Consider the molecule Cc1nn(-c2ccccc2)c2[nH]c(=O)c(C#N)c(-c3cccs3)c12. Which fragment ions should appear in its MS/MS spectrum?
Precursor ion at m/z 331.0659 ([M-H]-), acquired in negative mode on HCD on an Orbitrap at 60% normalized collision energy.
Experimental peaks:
M/Z: 41.9980; 65.9980; 117.0452; 211.0202; 212.0280; 212.9994; 214.0072; 254.0259; 255.0337; 297.0774; 315.0339; 331.0651
Height: 26; 15; 40; 17; 11; 27; 34; 14; 100; 15; 57; 100
ion: CNO-; -; -; -; C11H6N3S-; -; -; C12H6N4OS-; C12H7N4OS-; -; C17H7N4OS-; C18H11N4OS-
